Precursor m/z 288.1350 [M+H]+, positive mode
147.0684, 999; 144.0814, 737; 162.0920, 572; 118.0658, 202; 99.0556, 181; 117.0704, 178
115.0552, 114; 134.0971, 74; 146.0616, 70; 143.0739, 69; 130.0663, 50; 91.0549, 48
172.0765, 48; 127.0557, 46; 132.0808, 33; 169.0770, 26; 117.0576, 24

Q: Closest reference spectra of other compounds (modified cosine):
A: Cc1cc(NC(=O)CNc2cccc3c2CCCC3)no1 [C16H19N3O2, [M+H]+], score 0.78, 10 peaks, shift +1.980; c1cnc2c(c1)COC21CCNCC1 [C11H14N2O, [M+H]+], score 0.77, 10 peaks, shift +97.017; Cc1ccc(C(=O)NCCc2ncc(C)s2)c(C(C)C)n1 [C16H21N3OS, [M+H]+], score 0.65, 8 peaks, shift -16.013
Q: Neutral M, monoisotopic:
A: 287.1270
Q: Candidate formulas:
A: C7H19ClFN7O2 (+1.5 ppm), C15H17N3O3 (+2.5 ppm), C13H14FN7 (-6.1 ppm), C10H23F2N3S2 (-8.4 ppm), C12H21N3O3S (-9.2 ppm); 27 CHNOPSFCl formulas within 10 ppm
Q: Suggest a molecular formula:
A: C15H17N3O3
Q: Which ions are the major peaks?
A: 162.0920 C10H12NO+, 147.0684 C9H9NO+, 144.0814 C10H10N+
Q: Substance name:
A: 2-[(2-hydroxy-2,3-dihydro-1H-inden-4-yl)amino]-N-(5-methyl-1,2-oxazol-3-yl)acetamide
Q: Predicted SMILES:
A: Cc1cc(NC(=O)CNc2cccc3c2CC(O)C3)no1
Q: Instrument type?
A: Bruker timsTOF Pro 2
Q: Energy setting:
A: 40 eV
Q: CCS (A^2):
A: 169.6
